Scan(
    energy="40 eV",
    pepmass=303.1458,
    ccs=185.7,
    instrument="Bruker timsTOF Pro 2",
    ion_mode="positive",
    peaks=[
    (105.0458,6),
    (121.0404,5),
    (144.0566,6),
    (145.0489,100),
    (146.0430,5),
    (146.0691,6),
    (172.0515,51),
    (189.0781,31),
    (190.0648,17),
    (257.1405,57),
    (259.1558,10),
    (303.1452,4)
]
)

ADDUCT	[M+H]+
FORMULA	C15H18N4O3
FRAGMENTS	259.1558 C14H19N4O+; 257.1405 C14H17N4O+; 189.0781 C9H9N4O+; 172.0515 C9H6N3O+; 144.0566 C8H6N3+
RDBE	9
SMILES	CCC(C)C(NC(=O)c1cnn(-c2cccnc2)c1)C(=O)O
NAME	(2S,3S)-3-methyl-2-{[1-(pyridin-3-yl)-1H-pyrazol-4-yl]formamido}pentanoic acid
